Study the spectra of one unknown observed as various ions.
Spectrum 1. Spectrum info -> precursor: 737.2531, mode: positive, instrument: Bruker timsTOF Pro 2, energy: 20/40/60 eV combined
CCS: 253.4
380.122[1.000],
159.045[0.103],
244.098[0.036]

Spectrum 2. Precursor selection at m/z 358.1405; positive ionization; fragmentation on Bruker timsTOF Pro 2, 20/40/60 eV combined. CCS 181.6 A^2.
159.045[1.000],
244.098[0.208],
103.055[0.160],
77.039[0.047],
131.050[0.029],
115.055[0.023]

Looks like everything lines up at 357.1319 from 737.2531 as [2M+Na]+; 357.1332 from 358.1405 as [M+H]+ neutral.
- Formula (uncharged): C18H19N3O5
- Annotate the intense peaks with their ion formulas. from the [2M+Na]+ precursor, 380.122 C18H19N3NaO5+; 244.098 C14H14NO3+; 159.045 C10H7O2+
- In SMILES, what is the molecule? c1(C(=O)N2CCOCC2c2noc(COC)n2)oc2ccccc2c1C
